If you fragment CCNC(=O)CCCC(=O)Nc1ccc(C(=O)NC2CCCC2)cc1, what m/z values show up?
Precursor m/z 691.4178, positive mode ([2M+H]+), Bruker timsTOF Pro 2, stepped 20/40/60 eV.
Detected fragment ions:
114.0922(15) [C6H12NO+] 142.0872(62) [C7H12NO2+] 205.1339(9) [C12H17N2O+] 233.0927(2) [C12H13N2O3+] 261.1239(13) [C14H17N2O3+]
301.1552(11) [C17H21N2O3+] 346.2133(100) [C19H28N3O3+]
Ion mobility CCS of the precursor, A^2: 273.4
